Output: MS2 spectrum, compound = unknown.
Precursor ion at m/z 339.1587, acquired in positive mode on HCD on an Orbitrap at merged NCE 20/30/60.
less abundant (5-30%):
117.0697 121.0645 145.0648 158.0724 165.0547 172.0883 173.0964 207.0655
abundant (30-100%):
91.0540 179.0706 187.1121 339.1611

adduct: [M+H-2H2O]+
formula: C21H26O6
groups: alcohol; methoxy; benzene ring
smiles: COc1cc(CCc2ccc(OCC(O)C(C)(C)O)cc2)cc2c1OCO2
